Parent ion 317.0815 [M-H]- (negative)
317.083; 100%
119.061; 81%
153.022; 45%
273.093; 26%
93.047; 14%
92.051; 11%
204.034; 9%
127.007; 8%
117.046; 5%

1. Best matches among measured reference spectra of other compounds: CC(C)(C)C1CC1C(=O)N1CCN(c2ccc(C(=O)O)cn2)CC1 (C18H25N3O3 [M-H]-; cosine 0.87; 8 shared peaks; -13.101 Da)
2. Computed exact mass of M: 318.0884
3. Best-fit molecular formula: C15H15ClN4O2
4. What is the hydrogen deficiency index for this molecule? 10
5. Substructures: carboxylic acid, pyridine, piperazine, aryl chloride
6. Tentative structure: O=C(O)c1cccc(N2CCN(c3ccc(Cl)cn3)CC2)n1
7. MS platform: Bruker timsTOF Pro 2
8. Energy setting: 20/40/60 eV combined
9. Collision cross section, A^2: 181.9
